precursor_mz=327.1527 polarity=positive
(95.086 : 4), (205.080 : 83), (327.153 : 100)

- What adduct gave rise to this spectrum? [M+H]+
- Neutral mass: 326.1453
- Formula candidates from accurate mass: C19H22N2OS (+0.4 ppm), C14H25F2O4P (-1.3 ppm), C11H26N4O3S2 (+2.4 ppm), C10H23ClN6O4 (-4.6 ppm); 19 CHNOPSFCl formulas within 5 ppm
- Elemental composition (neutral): C19H22N2OS
- What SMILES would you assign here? CCc1ccc(-c2csc(NC(=O)C3CC4CCC3C4)n2)cc1
- Which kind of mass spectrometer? Orbitrap ID-X
- Energy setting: NCE 20%
